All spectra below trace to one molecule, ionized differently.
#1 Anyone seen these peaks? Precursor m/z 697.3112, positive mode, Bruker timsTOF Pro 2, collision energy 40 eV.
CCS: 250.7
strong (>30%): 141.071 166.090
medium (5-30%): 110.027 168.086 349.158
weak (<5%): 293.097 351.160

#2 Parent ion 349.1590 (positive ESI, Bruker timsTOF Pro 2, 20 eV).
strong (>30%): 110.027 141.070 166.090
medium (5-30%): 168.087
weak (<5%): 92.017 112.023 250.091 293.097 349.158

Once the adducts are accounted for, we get 348.1520 from 697.3112 as [2M+H]+; 348.1517 from 349.1590 as [M+H]+.
- Formula: C18H24N2O3S
- Note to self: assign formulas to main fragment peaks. from the [2M+H]+ precursor, 349.158 C18H25N2O3S+; 166.090 C6H16NO2S+; 141.071 C11H9+; 110.027 C2H8NO2S+
- Compound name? 3-[2-(2-methylpropane-2-sulfonyl)ethyl]-1-[(naphthalen-2-yl)methyl]urea
- Structure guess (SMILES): CC(C)(C)S(=O)(=O)CCNC(=O)NCc1ccc2ccccc2c1
